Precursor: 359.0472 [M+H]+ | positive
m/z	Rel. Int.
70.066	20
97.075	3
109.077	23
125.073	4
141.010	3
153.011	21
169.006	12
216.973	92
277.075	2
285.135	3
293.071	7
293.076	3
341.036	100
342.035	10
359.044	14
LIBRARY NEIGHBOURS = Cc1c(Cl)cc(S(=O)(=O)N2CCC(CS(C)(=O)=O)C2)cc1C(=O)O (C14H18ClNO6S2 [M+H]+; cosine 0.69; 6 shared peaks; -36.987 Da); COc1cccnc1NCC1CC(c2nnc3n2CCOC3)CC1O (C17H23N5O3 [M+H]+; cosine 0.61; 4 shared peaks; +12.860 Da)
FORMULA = C14H15ClN2O5S
NEUTRAL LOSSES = H2O (water) to 341.036
NAME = 5-chloro-3-[(3-cyclopropyl-4-oxoimidazolidin-1-yl)sulfonyl]-2-methylbenzoic acid
SMILES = Cc1c(C(=O)O)cc(Cl)cc1S(=O)(=O)N1CC(=O)N(C2CC2)C1
INSTRUMENT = Bruker timsTOF Pro 2
COLLISION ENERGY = 20 eV
CCS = 182.5
